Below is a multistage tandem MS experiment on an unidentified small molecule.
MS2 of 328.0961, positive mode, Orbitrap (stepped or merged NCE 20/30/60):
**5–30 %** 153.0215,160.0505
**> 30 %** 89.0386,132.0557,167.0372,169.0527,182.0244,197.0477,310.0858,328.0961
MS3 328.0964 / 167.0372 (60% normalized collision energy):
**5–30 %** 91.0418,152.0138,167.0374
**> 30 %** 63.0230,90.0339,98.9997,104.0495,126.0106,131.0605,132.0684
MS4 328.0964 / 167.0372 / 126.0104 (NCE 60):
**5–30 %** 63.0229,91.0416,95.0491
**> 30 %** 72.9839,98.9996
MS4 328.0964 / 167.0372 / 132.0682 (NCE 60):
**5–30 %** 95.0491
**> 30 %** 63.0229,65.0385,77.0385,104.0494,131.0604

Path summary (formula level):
C16H15ClN5O+, minus C8H7N3O gives C8H8ClN2+, minus C2H3N gives C6H5ClN+
C16H15ClN5O+, minus C8H7N3O gives C8H8ClN2+, minus Cl gives C8H8N2+
Adduct	[M+H]+
Formula	C16H14ClN5O
Smiles	c1(Cl)cccc(NC(=O)c2nnc3ccccc3n2)c1N(C)C
